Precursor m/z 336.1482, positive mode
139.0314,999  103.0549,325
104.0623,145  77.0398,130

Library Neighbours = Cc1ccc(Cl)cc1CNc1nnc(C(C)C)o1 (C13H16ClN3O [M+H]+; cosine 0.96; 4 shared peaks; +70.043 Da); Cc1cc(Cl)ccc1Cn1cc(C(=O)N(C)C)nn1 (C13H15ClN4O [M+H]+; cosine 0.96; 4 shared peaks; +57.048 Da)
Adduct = [M+H]+
Formula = C17H22ClN3O2
Diagnostic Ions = 77.0398 = phenyl
Smiles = Cc1noc(C(NCc2ccc(Cl)cc2C)C2CCOCC2)n1
Instrument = Bruker timsTOF Pro 2
Collision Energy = 60 eV
Ccs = 178.0
